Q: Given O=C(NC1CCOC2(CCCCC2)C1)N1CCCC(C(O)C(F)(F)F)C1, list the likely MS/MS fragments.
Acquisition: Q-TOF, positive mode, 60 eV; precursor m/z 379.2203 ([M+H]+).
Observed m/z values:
184.095(100%) = C7H13F3NO+
129.051(66%) = C7H7F2+
149.058(64%) = C7H8F3+
109.045(57%)
210.074(34%) = C8H11F3NO2+
93.070(32%)
79.055(32%) = C6H7+
127.036(25%)
77.039(24%) = C6H5+
91.055(20%) = C7H7+
81.070(20%) = C6H9+
85.045(17%)
107.086(14%) = C8H11+
67.055(12%) = C5H7+
125.021(12%) = C4H4F3O+
99.061(11%)
109.102(9%) = C8H13+
168.063(9%) = C6H9F3NO+
97.045(8%)
166.084(8%) = C7H11F3N+
